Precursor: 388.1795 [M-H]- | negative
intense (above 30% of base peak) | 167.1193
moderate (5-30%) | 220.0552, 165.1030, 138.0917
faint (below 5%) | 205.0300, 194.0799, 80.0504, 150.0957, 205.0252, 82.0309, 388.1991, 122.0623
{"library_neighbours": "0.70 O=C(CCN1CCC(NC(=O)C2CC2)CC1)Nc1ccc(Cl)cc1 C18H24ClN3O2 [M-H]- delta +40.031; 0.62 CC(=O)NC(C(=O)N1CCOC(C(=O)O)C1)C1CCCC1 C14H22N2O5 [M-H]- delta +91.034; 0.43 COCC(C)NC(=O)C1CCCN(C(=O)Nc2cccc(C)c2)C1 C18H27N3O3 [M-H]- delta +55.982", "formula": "C21H28ClN3O2", "precursor_ion": "C21H27ClN3O2-", "fragments": "220.0552 C12H11ClNO-, 167.1193 C9H15N2O-, 165.1030 C9H13N2O-, 138.0917 C8H12NO-", "smiles": "CC1CC1C(NC(=O)N1CCCCC1C1CNC(=O)C1)c1ccc(Cl)cc1", "instrument": "Bruker timsTOF Pro 2", "collision_energy": "40 eV", "ccs": "197.9"}
